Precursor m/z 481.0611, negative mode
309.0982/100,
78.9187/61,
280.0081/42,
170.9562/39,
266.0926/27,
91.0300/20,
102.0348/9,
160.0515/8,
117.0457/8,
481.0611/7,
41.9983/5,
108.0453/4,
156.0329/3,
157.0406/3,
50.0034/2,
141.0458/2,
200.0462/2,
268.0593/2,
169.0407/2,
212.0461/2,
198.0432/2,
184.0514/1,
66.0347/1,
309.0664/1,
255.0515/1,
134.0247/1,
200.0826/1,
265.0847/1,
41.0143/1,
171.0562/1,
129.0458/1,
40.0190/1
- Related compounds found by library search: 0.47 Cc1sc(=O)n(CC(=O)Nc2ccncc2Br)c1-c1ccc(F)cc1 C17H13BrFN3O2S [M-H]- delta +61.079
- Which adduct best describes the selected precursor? [M-H]-
- Elemental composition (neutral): C21H19BrN6O3
- Neutral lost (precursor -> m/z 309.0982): C5H5BrN2
- What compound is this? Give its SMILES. NC(=O)c1nn(CC(=O)N2C(C(=O)Nc3cccc(Br)n3)CC3CC32)c2ccccc12
- What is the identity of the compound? Complement factor D-IN-1
- MS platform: Orbitrap ID-X, MSn scans merged into one pseudo-MS2
- Energy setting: stepped or merged NCE 20/30/40/60
